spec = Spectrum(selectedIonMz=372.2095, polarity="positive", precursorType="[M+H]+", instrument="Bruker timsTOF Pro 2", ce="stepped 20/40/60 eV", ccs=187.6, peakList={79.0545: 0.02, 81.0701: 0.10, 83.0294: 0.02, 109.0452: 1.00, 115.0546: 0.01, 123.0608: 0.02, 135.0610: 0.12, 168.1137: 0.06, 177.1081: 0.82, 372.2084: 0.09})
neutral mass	371.2009
precursor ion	C21H27FN3O2+
fragments	177.1081 C12H14F+, 168.1137 C8H14N3O+, 135.0610 C9H8F+, 109.0452 C7H6F+, 81.0701 C6H9+
diagnostic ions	109.0452 = fluorobenzyl
formula	C21H26FN3O2
rdbe	10
groups	amide, benzene ring, piperidine, aryl fluoride
smiles	Cc1noc(C2CCN(C(=O)C3(c4cccc(F)c4)CCCCC3)CC2)n1
